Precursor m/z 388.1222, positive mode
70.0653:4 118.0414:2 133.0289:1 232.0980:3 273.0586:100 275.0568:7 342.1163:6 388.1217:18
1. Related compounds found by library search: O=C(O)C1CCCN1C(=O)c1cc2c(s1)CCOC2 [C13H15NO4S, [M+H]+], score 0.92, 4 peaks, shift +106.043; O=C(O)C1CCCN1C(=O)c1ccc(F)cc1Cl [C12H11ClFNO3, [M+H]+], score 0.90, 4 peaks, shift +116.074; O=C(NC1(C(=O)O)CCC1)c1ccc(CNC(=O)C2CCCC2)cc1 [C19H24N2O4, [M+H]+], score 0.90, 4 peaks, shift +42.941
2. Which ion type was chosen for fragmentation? [M+H]+
3. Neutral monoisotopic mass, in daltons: 387.1140
4. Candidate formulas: C20H21NO5S (+2.3 ppm), C12H18ClN9O4 (-5.4 ppm), C15H21F4NO4S (+5.6 ppm), C16H17N7O3S (+9.2 ppm); 129 CHNOPSFCl formulas within 10 ppm
5. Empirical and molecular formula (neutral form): C20H21NO5S
6. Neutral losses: CH2O2 (formic acid (or H2O + CO)) to 342.1163
7. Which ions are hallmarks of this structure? 70.0653 = pyrrolinium (proline/pyrrolidine immonium)
8. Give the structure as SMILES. Cc1ccc(S(=O)(=O)Cc2ccc(C(=O)N3CCCC3C(=O)O)cc2)cc1
9. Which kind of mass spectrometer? Bruker timsTOF Pro 2
10. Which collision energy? 20 eV
11. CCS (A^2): 199.9
